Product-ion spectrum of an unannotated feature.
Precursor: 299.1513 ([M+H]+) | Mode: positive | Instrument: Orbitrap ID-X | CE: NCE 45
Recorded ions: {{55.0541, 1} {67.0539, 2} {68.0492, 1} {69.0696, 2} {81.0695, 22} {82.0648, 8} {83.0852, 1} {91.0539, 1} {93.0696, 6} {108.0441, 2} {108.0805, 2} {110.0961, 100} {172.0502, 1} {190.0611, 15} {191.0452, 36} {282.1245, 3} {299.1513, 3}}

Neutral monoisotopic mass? 298.1430
Which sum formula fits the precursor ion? C16H19N4O2+
Annotated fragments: 190.0611 C9H8N3O2+; 110.0961 C7H12N+; 93.0696 C7H9+; 82.0648 C5H8N+; 81.0695 C6H9+
What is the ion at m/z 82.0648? C5H8N+
Proposed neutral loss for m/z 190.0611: C7H11N
Formula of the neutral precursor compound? C16H18N4O2
Double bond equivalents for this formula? 10
List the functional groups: amide, secondary amine, pyridine, pyrrolidine
What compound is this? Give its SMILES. O=C(NC12CCCC1NCC2)c1coc(-c2ccccn2)n1
